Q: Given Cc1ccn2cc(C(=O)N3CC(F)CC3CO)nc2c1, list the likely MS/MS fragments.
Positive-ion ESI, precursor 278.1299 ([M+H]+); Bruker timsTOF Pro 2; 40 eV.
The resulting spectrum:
strong (>30%): 159.056
medium (5-30%): 104.050 131.061
weak (<5%): 77.039 177.066
